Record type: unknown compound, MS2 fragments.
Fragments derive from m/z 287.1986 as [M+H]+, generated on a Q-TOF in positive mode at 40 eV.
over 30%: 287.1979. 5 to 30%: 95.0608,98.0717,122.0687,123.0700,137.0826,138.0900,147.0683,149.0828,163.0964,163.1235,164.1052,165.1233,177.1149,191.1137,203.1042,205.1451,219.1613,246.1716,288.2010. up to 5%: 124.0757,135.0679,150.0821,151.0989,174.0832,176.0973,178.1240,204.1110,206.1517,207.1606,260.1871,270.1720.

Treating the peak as [M+H]+ leaves a neutral of 287.1986 - 1.0073 = 286.1913 Da.
A 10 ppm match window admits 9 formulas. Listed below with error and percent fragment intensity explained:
C12H23FN6O -1.4 ppm, 44%
C15H22N6 +2.5 ppm, 64%
C14H27ClN4 -3.8 ppm, 42%
C14H26N2O4 +7.2 ppm, 67%
C12H26N6S -9.2 ppm, 39%
Tied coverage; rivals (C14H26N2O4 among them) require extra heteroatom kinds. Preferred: C15H22N6, +2.5 ppm, RDBE 8.
How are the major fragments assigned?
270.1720 C15H20N5+, loss of ammonia (H3N)
203.1042 C9H11N6+, loss of C6H12
98.0717 C4H8N3+, loss of C11H15N3
Putative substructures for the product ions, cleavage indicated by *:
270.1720 *c1cc(C)nn1-c1cc(N2CCCCCCC2)ncn1
98.0717 *n1nc(C)cc1N
The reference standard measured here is 1-[6-(azocan-1-yl)pyrimidin-4-yl]-3-methyl-1H-pyrazol-5-amine, C15H22N6, Cc1cc(N)n(-c2cc(N3CCCCCCC3)ncn2)n1.
